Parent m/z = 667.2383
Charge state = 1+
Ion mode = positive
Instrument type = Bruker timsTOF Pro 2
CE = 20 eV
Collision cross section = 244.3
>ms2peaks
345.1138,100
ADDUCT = [2M+Na]+
NEUTRAL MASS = 322.1241
FORMULA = C15H16F2N4O2
